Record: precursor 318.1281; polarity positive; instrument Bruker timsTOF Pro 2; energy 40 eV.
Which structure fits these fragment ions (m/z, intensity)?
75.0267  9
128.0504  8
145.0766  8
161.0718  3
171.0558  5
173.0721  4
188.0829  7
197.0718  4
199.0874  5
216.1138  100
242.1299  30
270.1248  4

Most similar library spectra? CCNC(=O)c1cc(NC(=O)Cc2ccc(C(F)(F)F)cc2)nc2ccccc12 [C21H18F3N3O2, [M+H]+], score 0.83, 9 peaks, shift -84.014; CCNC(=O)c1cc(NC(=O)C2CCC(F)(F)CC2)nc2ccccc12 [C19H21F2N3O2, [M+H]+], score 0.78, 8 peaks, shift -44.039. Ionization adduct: [M+H]+. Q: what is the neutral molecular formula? C16H19N3O2S. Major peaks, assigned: 242.1299 C14H16N3O+; 216.1138 C12H14N3O+; 145.0766 C9H9N2+; 128.0504 C9H6N+; 75.0267 C3H7S+. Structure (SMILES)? CCNC(=O)c1cc(NC(=O)C(C)SC)nc2ccccc12.
